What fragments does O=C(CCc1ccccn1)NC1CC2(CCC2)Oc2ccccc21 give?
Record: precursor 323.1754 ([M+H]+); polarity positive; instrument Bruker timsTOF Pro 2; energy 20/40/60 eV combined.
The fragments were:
ABUNDANT, >30%: 134.060, 131.049, 173.097, 91.054, 107.049
LESS ABUNDANT, 5-30%: 106.065, 323.176, 151.087
Ion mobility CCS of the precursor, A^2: 185.0
